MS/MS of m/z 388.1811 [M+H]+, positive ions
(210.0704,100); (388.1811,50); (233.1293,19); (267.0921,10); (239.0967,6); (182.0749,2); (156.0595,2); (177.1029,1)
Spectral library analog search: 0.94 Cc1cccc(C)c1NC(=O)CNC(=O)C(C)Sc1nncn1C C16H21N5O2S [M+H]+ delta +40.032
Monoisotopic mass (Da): 387.1729
Elemental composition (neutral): C19H25N5O2S
Please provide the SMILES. O=C(NCC(=O)Nc1c(C)cccc1C)C(C)Sc1nnc(C)n1CC=C
Instrument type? Bruker timsTOF Pro 2
Which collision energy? 20 eV
Collision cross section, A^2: 191.7
